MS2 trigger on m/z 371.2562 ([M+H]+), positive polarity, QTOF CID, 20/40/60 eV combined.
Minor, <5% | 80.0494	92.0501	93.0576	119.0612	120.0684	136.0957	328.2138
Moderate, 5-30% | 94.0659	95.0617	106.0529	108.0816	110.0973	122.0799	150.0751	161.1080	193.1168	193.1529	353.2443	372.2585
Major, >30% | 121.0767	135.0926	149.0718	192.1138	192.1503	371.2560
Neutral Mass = 370.2481
Formula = C20H30N6O
Fragments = 192.1503 C11H18N3+, 149.0718 C8H9N2O+, 121.0767 C7H9N2+
Smiles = CN(CC1CCCN(C)C1c1cnn(C)c1)C(=O)c1ccc(N(C)C)cn1
